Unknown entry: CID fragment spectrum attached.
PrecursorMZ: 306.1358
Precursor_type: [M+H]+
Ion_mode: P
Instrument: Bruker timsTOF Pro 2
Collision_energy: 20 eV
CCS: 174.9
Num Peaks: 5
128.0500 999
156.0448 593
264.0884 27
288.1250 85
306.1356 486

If [M+H]+ is correct, the neutral compound is 306.1358 - 1.0073 = 305.1285 Da.
Candidates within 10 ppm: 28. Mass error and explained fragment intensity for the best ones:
C14H16FN5O2 -0.9 ppm, 93%
C15H20N3O2P -2.6 ppm, 93%
C17H15N5O +2.8 ppm, 100%
C16H20ClN3O -3.2 ppm, 93%
C16H19NO5 +7.2 ppm, 93%
C17H15N5O accounts for the largest share of fragment intensity and is selected (+2.8 ppm, RDBE 13).
The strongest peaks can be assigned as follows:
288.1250 C17H14N5+, loss of water (H2O)
156.0448 C10H6NO+, loss of C7H10N4
128.0500 C9H6N+, loss of C8H10N4O
Annotation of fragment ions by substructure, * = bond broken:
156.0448 *C(=O)c1ccc2ccccc2n1
128.0500 *c1ccc2ccccc2n1
The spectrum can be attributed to N-[4-cyano-1-(propan-2-yl)-1H-pyrazol-3-yl]quinoline-2-carboxamide, C17H15N5O, CC(C)n1cc(C#N)c(NC(=O)c2ccc3ccccc3n2)n1.
Exact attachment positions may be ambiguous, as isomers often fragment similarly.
